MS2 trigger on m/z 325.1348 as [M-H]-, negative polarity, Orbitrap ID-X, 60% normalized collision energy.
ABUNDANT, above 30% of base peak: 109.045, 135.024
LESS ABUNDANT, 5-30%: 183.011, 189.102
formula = C19H19FN2O2
smiles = Cc1ccc(NC(=O)Cc2ccc(F)cc2)cc1N1CCCC1=O
name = 2-(4-fluorophenyl)-N-[4-methyl-3-(2-oxopyrrolidin-1-yl)phenyl]acetamide
